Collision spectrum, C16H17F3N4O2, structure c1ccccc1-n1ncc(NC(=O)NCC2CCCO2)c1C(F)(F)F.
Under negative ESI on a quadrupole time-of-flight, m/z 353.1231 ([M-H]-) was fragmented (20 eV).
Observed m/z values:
**5-30%** 129.0464 / 159.0364 / 199.0490
**>30%** 179.0423 / 206.0539 [C10H6F2N3-] / 226.0602 [C10H7F3N3-] / 353.1239 [C16H16F3N4O2-]
